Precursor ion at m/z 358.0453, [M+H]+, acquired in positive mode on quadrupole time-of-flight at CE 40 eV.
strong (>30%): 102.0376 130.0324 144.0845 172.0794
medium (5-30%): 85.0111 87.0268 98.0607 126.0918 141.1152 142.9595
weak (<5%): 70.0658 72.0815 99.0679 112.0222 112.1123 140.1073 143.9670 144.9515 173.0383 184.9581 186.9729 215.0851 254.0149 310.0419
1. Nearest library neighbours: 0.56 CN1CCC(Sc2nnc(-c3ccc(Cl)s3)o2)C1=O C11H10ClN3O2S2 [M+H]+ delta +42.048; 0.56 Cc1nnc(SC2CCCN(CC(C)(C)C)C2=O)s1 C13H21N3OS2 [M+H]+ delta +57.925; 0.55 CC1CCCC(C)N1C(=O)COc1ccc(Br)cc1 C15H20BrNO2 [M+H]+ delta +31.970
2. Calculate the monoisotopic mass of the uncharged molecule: 357.0372
3. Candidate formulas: C10H19Cl2F2NO4S (+0.1 ppm), C13H8N7O4P (+1.4 ppm), C14H16ClN3O2S2 (+2.2 ppm); 137 CHNOPSFCl formulas within 10 ppm
4. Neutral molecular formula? C14H16ClN3O2S2
5. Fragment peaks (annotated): 172.0794 C8H14NOS+; 144.0845 C7H14NS+; 130.0324 C5H8NOS+; 126.0918 C7H12NO+; 102.0376 C4H8NS+
6. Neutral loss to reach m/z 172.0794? C6H3ClN2OS
7. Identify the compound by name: 3-{[5-(5-chlorothiophen-2-yl)-1,3,4-oxadiazol-2-yl]sulfanyl}-1-(propan-2-yl)piperidin-2-one
8. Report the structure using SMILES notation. CC(C)N1CCCC(Sc2nnc(-c3ccc(Cl)s3)o2)C1=O
